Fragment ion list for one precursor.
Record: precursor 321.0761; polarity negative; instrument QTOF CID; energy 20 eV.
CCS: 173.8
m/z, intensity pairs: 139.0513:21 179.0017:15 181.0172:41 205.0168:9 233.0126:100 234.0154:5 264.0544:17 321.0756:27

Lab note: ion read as [M-H]-, so M = 321.0761 + 1.0073 = 322.0834 Da.
Mass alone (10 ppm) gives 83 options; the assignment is C14H15ClN4O3, error +0.3 ppm, RDBE 9.
Going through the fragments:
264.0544 C12H11ClN3O2-, loss of C2H3NO
181.0172 C8H6ClN2O-, loss of C6H8N2O2
139.0513 C6H7N2O2-, loss of C8H7ClN2O
Conclusion: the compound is Cn1c(CNc2cc(Cl)ccc2C(N)=O)cc(=O)n(C)c1=O, formula C14H15ClN4O3.
